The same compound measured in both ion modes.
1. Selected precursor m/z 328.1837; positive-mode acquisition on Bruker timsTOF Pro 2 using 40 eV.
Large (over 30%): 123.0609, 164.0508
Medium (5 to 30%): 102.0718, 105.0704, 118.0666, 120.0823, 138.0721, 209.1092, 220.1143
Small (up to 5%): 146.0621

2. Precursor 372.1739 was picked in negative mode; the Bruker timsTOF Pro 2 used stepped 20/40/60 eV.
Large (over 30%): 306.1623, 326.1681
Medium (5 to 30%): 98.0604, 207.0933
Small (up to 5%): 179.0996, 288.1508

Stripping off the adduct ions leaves 327.1764 from 328.1837 as [M+H]+; 327.1757 from 372.1739 as [M+HCOO]-.
Question: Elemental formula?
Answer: C16H23F2N3O2
Question: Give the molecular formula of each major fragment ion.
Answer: from the [M+HCOO]- precursor, 326.1681 C16H22F2N3O2-, 306.1623 C16H21FN3O2-, 98.0604 C5H8NO-
Question: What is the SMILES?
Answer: CN(C)Cc1cc(CNC(=O)N2CC(F)CC2CO)ccc1F
